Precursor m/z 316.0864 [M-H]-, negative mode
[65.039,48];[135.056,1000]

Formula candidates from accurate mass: C16H16ClN3O2 (+1.8 ppm), C11H21F2NO3S2 (+1.8 ppm), C15H16N3O3P (+2.4 ppm), C11H17Cl2N7 (+4.5 ppm), C10H17F2NO8 (+4.6 ppm); 26 CHNOPSFCl formulas within 5 ppm. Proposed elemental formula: C16H16ClN3O2. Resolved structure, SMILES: O=C(NCCn1cnc(C2CC2)cc1=O)c1ccc(Cl)cc1. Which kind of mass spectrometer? Orbitrap ID-X. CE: 60% (normalized).
